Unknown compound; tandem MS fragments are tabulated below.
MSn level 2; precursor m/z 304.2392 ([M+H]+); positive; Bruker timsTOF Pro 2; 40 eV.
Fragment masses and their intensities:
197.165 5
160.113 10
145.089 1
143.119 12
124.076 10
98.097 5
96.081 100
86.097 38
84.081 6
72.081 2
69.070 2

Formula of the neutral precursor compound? C18H29N3O
Identify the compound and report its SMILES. N1(CC(=O)NCC(C)C)CCC(Nc2ccccc2C)CC1
